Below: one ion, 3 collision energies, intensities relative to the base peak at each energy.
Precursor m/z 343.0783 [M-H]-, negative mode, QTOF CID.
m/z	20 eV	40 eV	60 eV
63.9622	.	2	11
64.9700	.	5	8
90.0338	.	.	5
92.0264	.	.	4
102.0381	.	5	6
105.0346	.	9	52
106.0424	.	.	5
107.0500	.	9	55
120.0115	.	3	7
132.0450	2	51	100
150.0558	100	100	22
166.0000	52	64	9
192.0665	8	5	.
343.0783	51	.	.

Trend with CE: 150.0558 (C8H8NO2-) dominant early, 132.0450 (C8H6NO-) dominant late.
Assign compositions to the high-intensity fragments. 166.0000 C4H8NO2S2-, 150.0558 C8H8NO2-, 132.0450 C8H6NO-, 107.0500 C7H7O-, 105.0346 C7H5O-, 63.9622 O2S-
What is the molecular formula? C14H20N2O4S2
Candidate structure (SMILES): S1CCN(S(=O)(=O)CCNC(=O)c2ccc(C)cc2O)CC1
